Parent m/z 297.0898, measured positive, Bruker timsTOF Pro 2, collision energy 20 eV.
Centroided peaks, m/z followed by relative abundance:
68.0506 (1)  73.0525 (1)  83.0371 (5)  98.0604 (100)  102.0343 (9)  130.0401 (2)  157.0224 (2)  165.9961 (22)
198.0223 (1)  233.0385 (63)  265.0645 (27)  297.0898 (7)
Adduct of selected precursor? [M+H]+
Anyone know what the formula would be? C13H16N2O4S
What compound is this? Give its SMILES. COC1CN(S(=O)(=O)c2ccc(C#N)cc2)CC1OC
Identified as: 4-[(3,4-dimethoxypyrrolidin-1-yl)sulfonyl]benzonitrile
